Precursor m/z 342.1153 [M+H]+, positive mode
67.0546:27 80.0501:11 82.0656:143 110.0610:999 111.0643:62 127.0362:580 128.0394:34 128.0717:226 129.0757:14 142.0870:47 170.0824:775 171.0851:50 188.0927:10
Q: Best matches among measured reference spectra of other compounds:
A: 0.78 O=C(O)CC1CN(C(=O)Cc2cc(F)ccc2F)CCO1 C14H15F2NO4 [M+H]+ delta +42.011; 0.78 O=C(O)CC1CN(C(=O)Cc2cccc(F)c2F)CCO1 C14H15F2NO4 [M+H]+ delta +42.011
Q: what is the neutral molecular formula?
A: C16H17F2NO5
Q: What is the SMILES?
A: COC(=O)C(NC(=O)Cc1cccc(F)c1F)C1CC(C(=O)O)C1
Q: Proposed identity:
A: 3-{1-[2-(2,3-difluorophenyl)acetamido]-2-methoxy-2-oxoethyl}cyclobutane-1-carboxylic acid
Q: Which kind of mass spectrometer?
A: Bruker timsTOF Pro 2
Q: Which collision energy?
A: 40 eV
Q: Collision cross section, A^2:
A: 171.8
